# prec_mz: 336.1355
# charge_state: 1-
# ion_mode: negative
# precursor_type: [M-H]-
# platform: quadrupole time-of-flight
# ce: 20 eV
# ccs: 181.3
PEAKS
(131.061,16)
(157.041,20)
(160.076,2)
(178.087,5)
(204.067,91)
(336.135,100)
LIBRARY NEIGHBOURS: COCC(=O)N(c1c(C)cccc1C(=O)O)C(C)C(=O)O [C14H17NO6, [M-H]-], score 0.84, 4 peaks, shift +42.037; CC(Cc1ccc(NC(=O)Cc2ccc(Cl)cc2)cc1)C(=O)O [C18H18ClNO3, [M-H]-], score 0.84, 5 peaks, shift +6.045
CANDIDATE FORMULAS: C19H19N3O3 (+0.4 ppm), C16H23ClF3NO (+2.2 ppm), C9H20FN9O2S (-5.0 ppm), C16H29Cl2NS (+8.9 ppm); 51 CHNOPSFCl formulas within 10 ppm
FORMULA: C19H19N3O3
SMILES: CC(Cc1ccc(NC(=O)Cc2n[nH]c3ccccc23)cc1)C(=O)O
